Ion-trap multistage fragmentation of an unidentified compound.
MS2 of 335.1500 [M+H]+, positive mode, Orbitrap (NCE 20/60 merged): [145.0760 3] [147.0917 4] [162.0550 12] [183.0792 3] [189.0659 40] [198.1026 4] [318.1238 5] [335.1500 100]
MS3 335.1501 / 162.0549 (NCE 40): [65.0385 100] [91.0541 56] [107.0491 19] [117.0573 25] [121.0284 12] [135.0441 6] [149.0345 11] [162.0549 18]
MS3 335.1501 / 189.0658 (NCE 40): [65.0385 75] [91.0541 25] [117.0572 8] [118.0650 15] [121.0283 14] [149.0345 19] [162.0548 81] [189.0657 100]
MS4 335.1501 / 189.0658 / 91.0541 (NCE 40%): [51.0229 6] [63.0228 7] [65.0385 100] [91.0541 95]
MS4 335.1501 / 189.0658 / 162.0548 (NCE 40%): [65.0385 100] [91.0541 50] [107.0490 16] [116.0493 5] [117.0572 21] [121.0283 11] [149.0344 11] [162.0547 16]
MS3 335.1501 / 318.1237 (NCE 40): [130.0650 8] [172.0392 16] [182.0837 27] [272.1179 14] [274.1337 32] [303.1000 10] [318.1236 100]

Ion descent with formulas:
C19H19N4O2+, minus H3N gives C19H16N3O2+
{"formula": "C19H18N4O2", "smiles": "Cc1cc(C)cc(Nc2nccc(Nc3ccc(C(=O)O)cc3)n2)c1"}
